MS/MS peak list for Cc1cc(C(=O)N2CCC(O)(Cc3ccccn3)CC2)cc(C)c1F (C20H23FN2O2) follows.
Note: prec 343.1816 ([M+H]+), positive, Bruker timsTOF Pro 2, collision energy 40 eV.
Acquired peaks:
peak_mz = { 93.0580, 103.0549, 117.0579, 123.0611, 130.0655, 131.0736, 143.0738, 146.0972, 151.0563, 158.0970 };
RelativeIntensity = { 25, 30, 29, 159, 50, 36, 36, 165, 999, 400 };
